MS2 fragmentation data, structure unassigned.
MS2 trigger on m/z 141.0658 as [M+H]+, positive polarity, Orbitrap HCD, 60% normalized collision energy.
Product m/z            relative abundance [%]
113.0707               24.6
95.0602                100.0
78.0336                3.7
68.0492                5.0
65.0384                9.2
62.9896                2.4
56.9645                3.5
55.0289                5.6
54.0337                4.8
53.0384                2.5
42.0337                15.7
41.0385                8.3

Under [M+H]+, neutral M equals 141.0658 - 1.0073 = 140.0585 Da.
Candidate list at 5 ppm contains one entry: C6H8N2O2 (-0.4 ppm, RDBE 4).
Fragment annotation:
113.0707 C5H9N2O+, loss of carbon monoxide (CO)
95.0602 C5H7N2+, loss of formic acid (or H2O + CO) (CH2O2)
78.0336 C5H4N+, loss of CH5NO2
Structural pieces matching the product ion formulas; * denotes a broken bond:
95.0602 *Cc1cc(C)[nH]n1
Hence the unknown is Cc1cc(CC(=O)O)n[nH]1, corresponding to C6H8N2O2.
